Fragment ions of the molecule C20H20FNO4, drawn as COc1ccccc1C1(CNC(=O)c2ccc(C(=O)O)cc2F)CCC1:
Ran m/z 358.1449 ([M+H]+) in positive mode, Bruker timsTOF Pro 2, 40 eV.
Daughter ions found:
strong (>30%): 167.014 121.065 91.055
medium (5-30%): 184.041 93.070
weak (<5%): 175.112 160.088
